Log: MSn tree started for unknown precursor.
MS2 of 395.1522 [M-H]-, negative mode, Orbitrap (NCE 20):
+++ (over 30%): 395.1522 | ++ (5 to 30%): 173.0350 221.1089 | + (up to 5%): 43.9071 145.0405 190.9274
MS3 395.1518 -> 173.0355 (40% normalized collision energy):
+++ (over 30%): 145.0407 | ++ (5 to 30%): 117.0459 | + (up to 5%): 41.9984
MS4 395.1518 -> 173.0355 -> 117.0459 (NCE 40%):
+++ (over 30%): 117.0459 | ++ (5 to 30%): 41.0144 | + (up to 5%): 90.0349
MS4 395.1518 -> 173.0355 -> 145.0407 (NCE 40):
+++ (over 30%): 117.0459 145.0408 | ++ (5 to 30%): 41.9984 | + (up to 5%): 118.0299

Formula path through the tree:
C21H20FN4O3- -(C12H15FN2O)-> C9H5N2O2- -(C2O2)-> C7H5N2-
C21H20FN4O3- -(C12H15FN2O)-> C9H5N2O2- -(CO)-> C8H5N2O-
formula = C21H21FN4O3
smiles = O=C(Nc1cccc(F)c1)C1CCN(C(=O)Cn2c(=O)[nH]c3ccccc32)CC1
